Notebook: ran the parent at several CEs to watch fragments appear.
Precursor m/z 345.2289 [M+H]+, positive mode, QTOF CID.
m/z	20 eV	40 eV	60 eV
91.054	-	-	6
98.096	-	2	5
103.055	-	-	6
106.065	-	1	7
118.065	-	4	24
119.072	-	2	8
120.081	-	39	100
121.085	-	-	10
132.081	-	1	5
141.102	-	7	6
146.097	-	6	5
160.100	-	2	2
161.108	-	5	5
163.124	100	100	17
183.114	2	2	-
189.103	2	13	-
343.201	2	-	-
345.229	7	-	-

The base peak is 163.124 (C10H15N2+) when the collision energy is low and 120.081 (C8H10N+) when it is high.
fragments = 189.103 C11H13N2O+; 163.124 C10H15N2+; 120.081 C8H10N+; 118.065 C8H8N+
formula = C19H28N4O2
smiles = CC(=O)N1CCC(CNC(=O)N2CCN(c3ccccc3)CC2)CC1
